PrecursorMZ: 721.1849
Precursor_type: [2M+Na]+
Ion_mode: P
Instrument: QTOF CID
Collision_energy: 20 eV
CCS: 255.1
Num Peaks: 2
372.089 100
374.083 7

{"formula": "C17H19NO5S"}
